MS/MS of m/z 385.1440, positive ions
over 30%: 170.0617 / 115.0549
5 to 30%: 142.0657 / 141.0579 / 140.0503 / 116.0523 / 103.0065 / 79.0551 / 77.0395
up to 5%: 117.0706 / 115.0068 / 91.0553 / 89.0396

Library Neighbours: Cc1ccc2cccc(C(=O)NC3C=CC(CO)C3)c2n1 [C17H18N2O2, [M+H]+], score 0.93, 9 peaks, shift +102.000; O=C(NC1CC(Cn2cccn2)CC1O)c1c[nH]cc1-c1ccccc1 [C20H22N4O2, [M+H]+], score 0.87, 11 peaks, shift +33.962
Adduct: [M+H]+
Candidate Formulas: C20H21ClN4O2 (+3.7 ppm), C15H26FO8P (+4.7 ppm), C13H18ClFN10O (+7.7 ppm), C15H24N6O2S2 (-9.1 ppm), C14H23ClF6N2O (-9.3 ppm); 128 CHNOPSFCl formulas within 10 ppm
Formula: C20H21ClN4O2
Fragments: 170.0617 C11H8NO+, 142.0657 C10H8N+, 141.0579 C10H7N+, 140.0503 C10H6N+, 115.0549 C9H7+, 103.0065 C3H4ClN2+, 79.0551 C6H7+, 77.0395 C6H5+
Smiles: N#CC1(c2ccc(C(=O)NC3CC(Cn4cc(Cl)cn4)CC3O)cc2)CC1
Instrument: Bruker timsTOF Pro 2
Collision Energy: 60 eV
Ccs: 202.6
